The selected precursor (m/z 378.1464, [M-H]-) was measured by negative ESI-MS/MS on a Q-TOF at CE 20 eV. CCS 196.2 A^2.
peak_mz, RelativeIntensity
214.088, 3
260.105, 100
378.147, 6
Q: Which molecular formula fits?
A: C21H21N3O4
Q: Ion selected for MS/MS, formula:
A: C21H20N3O4-
Q: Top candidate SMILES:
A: Cn1c(=O)oc2ccc(NC(=O)C3CCCN3C(=O)Cc3ccccc3)cc21
